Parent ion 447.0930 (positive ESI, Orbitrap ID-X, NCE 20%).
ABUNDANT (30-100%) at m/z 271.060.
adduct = [M+H]+
formula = C21H18O11
np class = Shikimates and Phenylpropanoids / Flavonoids / Flavones
groups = carboxylic acid; phenol; alcohol; glycoside; benzene ring
smiles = O=C(O)C1OC(Oc2cc3oc(-c4ccccc4)cc(=O)c3c(O)c2O)C(O)C(O)C1O
name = Baicalin
